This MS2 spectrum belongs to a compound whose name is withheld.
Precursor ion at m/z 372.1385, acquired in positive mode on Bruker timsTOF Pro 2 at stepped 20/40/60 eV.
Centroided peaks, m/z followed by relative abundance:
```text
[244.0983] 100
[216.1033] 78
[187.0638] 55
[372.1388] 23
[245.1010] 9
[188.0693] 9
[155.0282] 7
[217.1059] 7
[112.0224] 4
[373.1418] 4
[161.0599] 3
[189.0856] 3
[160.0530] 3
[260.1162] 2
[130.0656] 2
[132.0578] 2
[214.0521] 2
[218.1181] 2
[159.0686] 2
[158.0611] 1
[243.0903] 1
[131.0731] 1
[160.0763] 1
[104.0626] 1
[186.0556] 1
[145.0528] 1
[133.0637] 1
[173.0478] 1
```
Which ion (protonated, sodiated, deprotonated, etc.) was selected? [M+H]+. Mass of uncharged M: 371.1304. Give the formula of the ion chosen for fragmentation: C19H22N3O3S+. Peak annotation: 244.0983 C14H14NO3+; 216.1033 C13H14NO2+; 187.0638 C11H9NO2+; 155.0282 C6H7N2OS+; 112.0224 C5H6NS+. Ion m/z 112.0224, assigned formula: C5H6NS+. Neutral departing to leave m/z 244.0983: C5H8N2S. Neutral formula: C19H21N3O3S. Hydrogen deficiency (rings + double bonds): 11. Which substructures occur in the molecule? amide; benzene ring; indole; thiazole. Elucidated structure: CCOc1cc2c(c3[nH]c(C(=O)NCc4nc(C)cs4)cc13)OC(C)C2. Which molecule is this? 5-ethoxy-2-methyl-N-[(4-methyl-1,3-thiazol-2-yl)methyl]-2H,3H,8H-furo[3,2-g]indole-7-carboxamide.
